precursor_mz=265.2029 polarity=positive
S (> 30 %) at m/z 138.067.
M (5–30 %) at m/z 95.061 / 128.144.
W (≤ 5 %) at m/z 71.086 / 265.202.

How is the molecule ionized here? [M+H]+. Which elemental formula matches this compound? C14H24N4O. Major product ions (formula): 138.067 C6H8N3O+; 128.144 C8H18N+; 95.061 C5H7N2+. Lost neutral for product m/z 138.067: C8H17N. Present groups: urea; imidazole. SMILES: CC(C)C(C)N(C(=O)NCc1nccn1C)C1CC1. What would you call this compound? 3-cyclopropyl-1-[(1-methyl-1H-imidazol-2-yl)methyl]-3-(3-methylbutan-2-yl)urea. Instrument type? Bruker timsTOF Pro 2. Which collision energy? 20 eV. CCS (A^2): 166.0.
